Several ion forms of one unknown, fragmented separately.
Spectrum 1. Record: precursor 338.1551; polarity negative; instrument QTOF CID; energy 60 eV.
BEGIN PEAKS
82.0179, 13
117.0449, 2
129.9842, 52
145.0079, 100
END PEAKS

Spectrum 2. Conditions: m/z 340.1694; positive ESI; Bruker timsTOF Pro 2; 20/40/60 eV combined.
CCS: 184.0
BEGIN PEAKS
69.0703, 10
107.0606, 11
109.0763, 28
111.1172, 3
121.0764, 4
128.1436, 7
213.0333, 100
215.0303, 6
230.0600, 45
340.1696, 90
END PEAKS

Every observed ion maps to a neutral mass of 339.1624 from 338.1551 as [M-H]-, 339.1621 from 340.1694 as [M+H]+.
formula	C16H25N3O3S
fragments	from the [M+H]+ precursor, 128.1436 C8H18N+; 111.1172 C8H15+; 109.0763 C6H9N2+; 107.0606 C6H7N2+; 69.0703 C5H9+
smiles	O=C(CS(=O)(=O)c1nccn1C1CC1)NC1CCCCCCC1
